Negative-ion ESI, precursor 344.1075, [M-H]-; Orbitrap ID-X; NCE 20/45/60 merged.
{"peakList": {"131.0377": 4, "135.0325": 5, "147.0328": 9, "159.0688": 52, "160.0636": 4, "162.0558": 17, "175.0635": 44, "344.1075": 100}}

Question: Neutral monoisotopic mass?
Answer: 345.1147
Question: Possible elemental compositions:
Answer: C11H18F3N3O6 (0.0 ppm), C17H19N3O3S (+0.2 ppm), C11H20N7O2PS (+3.2 ppm), C14H26ClF2NS2 (-4.5 ppm), C10H16FN9O2S (+4.7 ppm); 36 CHNOPSFCl formulas within 5 ppm
Question: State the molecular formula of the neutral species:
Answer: C17H19N3O3S
Question: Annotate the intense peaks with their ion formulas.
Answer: 159.0688 C10H9NO-, 131.0377 C8H5NO-
Question: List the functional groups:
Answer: lactam, sulfonamide, benzene ring, pyridine
Question: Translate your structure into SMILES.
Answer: CN(Cc1cccnc1)S(=O)(=O)c1ccc2c(c1)CCCC(=O)N2
